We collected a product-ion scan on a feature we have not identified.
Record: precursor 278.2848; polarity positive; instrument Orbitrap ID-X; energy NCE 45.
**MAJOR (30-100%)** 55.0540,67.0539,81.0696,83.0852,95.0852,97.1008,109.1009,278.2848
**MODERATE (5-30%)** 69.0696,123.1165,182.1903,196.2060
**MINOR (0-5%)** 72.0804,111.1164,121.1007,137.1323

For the [M+H]+ case the neutral comes to 278.2848 - 1.0073 = 277.2775 Da.
The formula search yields C19H35N as the only fit within 5 ppm (error +2.1 ppm; RDBE 3).
How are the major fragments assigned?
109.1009 C8H13+, loss of C11H23N
95.0852 C7H11+, loss of C12H25N
83.0852 C6H11+, loss of C13H25N
81.0696 C6H9+, loss of C13H27N
55.0540 C4H7+, loss of C15H29N
Answer: Perhexiline; C19H35N; C1CCC(C(CC2CCCCN2)C2CCCCC2)CC1
What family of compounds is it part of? Piperidines
